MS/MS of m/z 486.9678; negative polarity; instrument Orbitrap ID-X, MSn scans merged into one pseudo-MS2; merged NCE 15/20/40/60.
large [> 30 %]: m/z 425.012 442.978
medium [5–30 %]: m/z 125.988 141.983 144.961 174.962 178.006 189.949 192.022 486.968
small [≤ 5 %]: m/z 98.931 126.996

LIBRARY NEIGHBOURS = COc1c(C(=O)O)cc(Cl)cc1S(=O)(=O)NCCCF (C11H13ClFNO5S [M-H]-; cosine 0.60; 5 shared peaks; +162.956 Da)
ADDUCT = [M-H]-
FORMULA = C19H15Cl3N2O5S
SMILES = O=S(=O)(c1c(Cl)cccc1Cl)N1CCN(c2ccc3oc(C(=O)O)cc3c2Cl)CC1
NAME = Vonafexor
